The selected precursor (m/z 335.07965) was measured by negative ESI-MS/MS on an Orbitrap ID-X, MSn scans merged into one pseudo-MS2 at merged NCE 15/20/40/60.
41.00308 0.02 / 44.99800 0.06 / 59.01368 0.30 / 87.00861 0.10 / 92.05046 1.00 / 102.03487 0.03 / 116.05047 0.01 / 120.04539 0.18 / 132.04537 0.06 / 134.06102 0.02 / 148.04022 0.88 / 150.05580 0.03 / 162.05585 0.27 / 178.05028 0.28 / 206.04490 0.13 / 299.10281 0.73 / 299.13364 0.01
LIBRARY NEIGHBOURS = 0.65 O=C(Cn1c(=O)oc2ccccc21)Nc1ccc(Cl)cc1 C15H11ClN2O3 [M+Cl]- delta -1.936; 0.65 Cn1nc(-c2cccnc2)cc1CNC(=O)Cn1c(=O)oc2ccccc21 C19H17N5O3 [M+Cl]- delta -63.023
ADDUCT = [M+Cl]-
CANDIDATE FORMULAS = C13H20ClF3O2 (-0.5 ppm), C16H16N2O4 (-2.5 ppm), C9H13FN8O3 (+2.6 ppm); 20 CHNOPSFCl formulas within 5 ppm
FORMULA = C16H16N2O4
NEUTRAL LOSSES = ClH (hydrogen chloride) to 299.10281
NAME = 2,3-dihydroxy-N,N'-diphenylbutanediamide
SMILES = O=C(Nc1ccccc1)C(O)C(O)C(=O)Nc1ccccc1
